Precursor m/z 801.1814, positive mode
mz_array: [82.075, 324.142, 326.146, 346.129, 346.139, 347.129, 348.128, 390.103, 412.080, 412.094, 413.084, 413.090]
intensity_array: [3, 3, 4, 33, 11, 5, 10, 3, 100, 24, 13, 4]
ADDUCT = [2M+Na]+
NEUTRAL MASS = 389.0958
FORMULA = C17H16FN5O3S
PRECURSOR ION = C34H32F2N10NaO6S2+
SMILES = c1(F)ccccc1NS(=O)(=O)c1ccc(C(=O)NCc2ncnn2C)cc1
INSTRUMENT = Bruker timsTOF Pro 2
COLLISION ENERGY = 20/40/60 eV combined
